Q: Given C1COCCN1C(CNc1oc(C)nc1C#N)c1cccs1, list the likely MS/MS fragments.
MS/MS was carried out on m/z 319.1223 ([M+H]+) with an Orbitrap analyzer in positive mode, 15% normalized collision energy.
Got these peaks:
#Ion m/z	Rel. Int.
88.076	43
136.022	2
163.032	16
191.027	100
232.054	7
319.122	10
